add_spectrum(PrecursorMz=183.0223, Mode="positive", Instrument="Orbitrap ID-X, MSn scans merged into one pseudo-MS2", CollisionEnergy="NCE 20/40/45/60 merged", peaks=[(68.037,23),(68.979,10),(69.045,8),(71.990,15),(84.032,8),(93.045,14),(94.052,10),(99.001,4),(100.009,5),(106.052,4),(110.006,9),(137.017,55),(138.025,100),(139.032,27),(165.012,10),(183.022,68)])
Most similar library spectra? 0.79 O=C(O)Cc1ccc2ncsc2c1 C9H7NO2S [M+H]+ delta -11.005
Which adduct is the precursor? [M+H]+
Monoisotopic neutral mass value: 182.0150
Elemental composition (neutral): C7H6N2O2S
Calculate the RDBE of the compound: 6
Suggested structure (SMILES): O=C(O)Cc1csc2nccn12
Name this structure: 2-{imidazo[2,1-b][1,3]thiazol-3-yl}acetic acid
